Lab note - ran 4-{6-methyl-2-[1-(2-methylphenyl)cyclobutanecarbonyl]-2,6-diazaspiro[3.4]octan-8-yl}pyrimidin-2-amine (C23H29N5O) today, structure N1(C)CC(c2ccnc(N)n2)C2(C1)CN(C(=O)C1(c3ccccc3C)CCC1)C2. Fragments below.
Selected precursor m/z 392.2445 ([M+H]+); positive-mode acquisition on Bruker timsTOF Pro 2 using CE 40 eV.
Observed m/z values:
tall	117.0707 [C9H9+]	145.1018 [C11H13+]	146.0720 [C8H8N3+]	160.0877 [C9H10N3+]	364.2137 [C21H26N5O+]
medium	108.0808 [C7H10N+]	115.0549 [C9H7+]	134.0719 [C7H8N3+]	148.0876 [C8H10N3+]	172.0878 [C10H10N3+]	175.0989 [C9H11N4+]	307.1560 [C18H19N4O+]	321.1717 [C19H21N4O+]	335.1877 [C20H23N4O+]	349.2028 [C21H25N4O+]	392.2450 [C23H30N5O+]
